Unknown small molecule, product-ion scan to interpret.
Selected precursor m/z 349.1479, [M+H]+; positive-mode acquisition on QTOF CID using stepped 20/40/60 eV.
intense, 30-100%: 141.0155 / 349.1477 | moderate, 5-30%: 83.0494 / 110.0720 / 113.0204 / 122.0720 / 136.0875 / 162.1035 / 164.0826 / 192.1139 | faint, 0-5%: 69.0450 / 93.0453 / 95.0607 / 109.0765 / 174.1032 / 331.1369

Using [M+H]+, the arithmetic 349.1479 - 1.0073 gives 348.1406 Da for M.
Formula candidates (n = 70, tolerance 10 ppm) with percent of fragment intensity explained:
C12H16N10O3 -0.2 ppm, 100%
C14H19F3N4O3 -0.9 ppm, 100%
C17H18F2N4O2 +2.4 ppm, 100%
The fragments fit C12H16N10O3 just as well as C17H18F2N4O2, but the true formula is C17H18F2N4O2 (+2.4 ppm, RDBE 10).
Interpretation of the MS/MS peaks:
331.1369 C17H17F2N4O+, loss of water (H2O)
141.0155 C7H3F2O+, loss of C10H16N4O
136.0875 C7H10N3+, loss of C10H9F2NO2
113.0204 C6H3F2+, loss of C11H16N4O2
95.0607 C5H7N2+, loss of C12H12F2N2O2
83.0494 C5H7O+, loss of C12H12F2N4O
Fragment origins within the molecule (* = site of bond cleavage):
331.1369 *CCC(NC(=O)c1cccc(F)c1F)C(C*)Nc1ccnc(C)n1
141.0155 *C(=O)c1cccc(F)c1F
136.0875 *CC(*)Nc1ccnc(C)n1
113.0204 *c1cccc(F)c1F
Note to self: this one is Cc1nccc(NC2COCCC2NC(=O)c2cccc(F)c2F)n1, C17H18F2N4O2.
